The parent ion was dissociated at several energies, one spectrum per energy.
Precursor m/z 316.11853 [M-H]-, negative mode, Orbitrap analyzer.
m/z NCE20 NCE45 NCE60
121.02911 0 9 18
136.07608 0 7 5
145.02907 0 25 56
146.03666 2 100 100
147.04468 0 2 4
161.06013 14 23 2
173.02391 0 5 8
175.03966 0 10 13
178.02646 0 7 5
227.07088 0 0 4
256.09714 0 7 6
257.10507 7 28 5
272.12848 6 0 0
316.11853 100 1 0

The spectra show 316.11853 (C17H18NO5-) as the strongest signal at low energy, with 146.03666 (C9H6O2-) taking its place at high energy.
Question: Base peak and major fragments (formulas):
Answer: 257.10507 C15H15NO3-; 175.03966 C10H7O3-; 161.06013 C10H9O2-; 146.03666 C9H6O2-; 145.02907 C9H5O2-; 121.02911 C7H5O2-
Question: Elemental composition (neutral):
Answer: C17H19NO5
Question: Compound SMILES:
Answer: COc1ccc2c(c1)C=C(C(=O)N1CCC(C(=O)O)CC1)CO2
